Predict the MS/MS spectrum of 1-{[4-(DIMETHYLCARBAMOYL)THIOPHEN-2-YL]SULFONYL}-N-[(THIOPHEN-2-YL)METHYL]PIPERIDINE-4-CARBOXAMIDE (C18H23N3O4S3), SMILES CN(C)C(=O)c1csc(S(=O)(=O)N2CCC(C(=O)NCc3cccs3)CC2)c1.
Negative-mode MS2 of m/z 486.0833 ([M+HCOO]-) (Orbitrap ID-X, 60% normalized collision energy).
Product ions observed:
• 44.998 530
• 77.965 353 = NO2S-
• 154.033 841 = C7H8NOS-
• 233.006 1000 = C7H9N2O3S2-
